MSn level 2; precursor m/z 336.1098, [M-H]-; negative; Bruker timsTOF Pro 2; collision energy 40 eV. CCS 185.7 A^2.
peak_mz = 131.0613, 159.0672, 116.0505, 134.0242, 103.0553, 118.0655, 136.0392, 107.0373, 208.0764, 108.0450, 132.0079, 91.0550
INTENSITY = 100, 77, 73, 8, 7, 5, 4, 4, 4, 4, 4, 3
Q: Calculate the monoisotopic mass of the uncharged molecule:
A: 337.1175
Q: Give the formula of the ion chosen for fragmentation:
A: C17H14N5O3-
Q: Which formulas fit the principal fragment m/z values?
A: 159.0672 C8H7N4-; 136.0392 C7H6NO2-; 134.0242 C7H4NO2-; 118.0655 C8H8N-; 116.0505 C8H6N-
Q: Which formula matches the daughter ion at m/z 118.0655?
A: C8H8N-
Q: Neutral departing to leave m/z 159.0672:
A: C9H7NO3
Q: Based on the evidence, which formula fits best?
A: C17H15N5O3
Q: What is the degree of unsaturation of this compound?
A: 13
Q: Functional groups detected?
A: amide, benzene ring
Q: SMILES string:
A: Cc1ccccc1-c1nnn(CC(=O)Nc2ccc3c(c2)OCO3)n1
Q: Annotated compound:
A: N-(1,3-dioxaindan-5-yl)-2-[5-(2-methylphenyl)-2H-1,2,3,4-tetrazol-2-yl]acetamide
